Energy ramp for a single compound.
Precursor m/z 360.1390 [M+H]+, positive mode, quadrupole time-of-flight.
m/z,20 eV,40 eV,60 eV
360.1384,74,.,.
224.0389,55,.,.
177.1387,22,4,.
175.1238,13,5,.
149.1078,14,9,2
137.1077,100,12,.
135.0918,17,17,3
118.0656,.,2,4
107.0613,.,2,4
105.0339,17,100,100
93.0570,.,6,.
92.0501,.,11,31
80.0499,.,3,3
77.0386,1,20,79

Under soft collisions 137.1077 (C8H13N2+) leads; under hard collisions 105.0339 (C7H5O+) leads.
- Assign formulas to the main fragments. 224.0389 C10H10NO3S+; 137.1077 C8H13N2+; 135.0918 C8H11N2+; 105.0339 C7H5O+; 92.0501 C6H6N+; 77.0386 C6H5+
- What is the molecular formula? C18H21N3O3S
- Structure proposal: CCN(Cc1ccccn1)S(=O)(=O)C1CN(C(=O)c2ccccc2)C1
